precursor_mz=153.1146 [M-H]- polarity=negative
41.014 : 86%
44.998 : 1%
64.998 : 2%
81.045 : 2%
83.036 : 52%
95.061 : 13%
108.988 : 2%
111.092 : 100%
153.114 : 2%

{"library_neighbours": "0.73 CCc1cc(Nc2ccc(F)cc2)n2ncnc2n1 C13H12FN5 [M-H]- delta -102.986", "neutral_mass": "154.1218", "candidate_formulas": "C7H14N4 (+0.2 ppm)", "formula": "C7H14N4", "fragments": "111.092 C6H11N2-, 95.061 C5H7N2-, 83.036 C2H3N4-, 41.014 CHN2-", "smiles": "CCC(C)(C)N=C(N)NC#N", "name": "Guancydine", "instrument": "Orbitrap ID-X", "collision_energy": "NCE 30%"}
